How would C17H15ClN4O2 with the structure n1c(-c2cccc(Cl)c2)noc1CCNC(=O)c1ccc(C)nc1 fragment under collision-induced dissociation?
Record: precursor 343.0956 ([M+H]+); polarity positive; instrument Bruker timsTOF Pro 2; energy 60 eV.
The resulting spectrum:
65.0387 9
92.0495 100 C6H6N+
93.0569 24 C6H7N+
94.0654 11 C6H8N+
107.0731 7
120.0448 26 C7H6NO+
121.0762 6 C7H9N2+
149.0717 9 C8H9N2O+
Ion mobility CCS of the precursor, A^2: 175.9
